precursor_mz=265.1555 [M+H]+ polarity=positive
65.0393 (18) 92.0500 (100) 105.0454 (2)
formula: C14H20N2O3
fragments: 92.0500 C6H6N+; 65.0393 C5H5+
groups: amide, methoxy, pyridine
smiles: COc1cc(C)cnc1C(=O)NCC1CCCOC1
instrument: Bruker timsTOF Pro 2
collision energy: 60 eV
ccs: 160.0
